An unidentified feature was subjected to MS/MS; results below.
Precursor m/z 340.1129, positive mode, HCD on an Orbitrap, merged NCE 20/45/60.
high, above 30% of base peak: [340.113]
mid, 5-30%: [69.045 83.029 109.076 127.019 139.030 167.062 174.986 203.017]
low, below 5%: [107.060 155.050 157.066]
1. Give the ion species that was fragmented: [M+H]+
2. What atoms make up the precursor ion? C15H19FN3O3S+
3. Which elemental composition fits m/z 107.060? C6H7N2+
4. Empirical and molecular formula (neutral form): C15H18FN3O3S
5. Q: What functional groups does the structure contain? sulfonamide, benzene ring, imidazole, aryl fluoride
6. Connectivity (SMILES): CCOc1ccc(S(=O)(=O)N2CC(Cn3ccnc3)C2)cc1F
7. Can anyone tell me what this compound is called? 1-{[1-(4-ethoxy-3-fluorobenzenesulfonyl)azetidin-3-yl]methyl}-1H-imidazole
